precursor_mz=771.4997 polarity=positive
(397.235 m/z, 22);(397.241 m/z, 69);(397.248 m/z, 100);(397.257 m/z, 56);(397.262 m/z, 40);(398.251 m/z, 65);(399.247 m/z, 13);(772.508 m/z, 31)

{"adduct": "[2M+Na]+", "neutral_mass": "374.2569", "formula": "C22H34N2O3", "instrument": "Bruker timsTOF Pro 2", "collision_energy": "20 eV", "ccs": "283.7"}
